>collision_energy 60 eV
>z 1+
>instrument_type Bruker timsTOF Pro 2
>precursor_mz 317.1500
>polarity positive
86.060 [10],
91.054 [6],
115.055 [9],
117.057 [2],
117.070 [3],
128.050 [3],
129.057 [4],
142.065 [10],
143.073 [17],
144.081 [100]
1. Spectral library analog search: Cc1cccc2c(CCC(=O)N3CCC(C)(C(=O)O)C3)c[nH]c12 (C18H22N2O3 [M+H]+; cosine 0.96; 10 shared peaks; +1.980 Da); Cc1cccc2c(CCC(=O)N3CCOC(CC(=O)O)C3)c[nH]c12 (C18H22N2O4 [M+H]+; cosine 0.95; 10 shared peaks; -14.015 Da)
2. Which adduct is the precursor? [M+H]+
3. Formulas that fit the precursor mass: C17H20N2O4 (+1.3 ppm), C14H27ClF2OS (-3.8 ppm), C7H22Cl2N10 (+6.7 ppm), C13H16N8O2 (+9.8 ppm); 46 CHNOPSFCl formulas within 10 ppm
4. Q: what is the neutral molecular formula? C17H20N2O4
5. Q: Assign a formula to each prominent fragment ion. 144.081 C10H10N+, 143.073 C10H9N+, 142.065 C10H8N+, 129.057 C9H7N+, 115.055 C9H7+, 86.060 C4H8NO+
6. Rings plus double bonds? 9
7. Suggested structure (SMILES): Cc1cccc2c(CCC(=O)N3CCOCC3C(=O)O)c[nH]c12
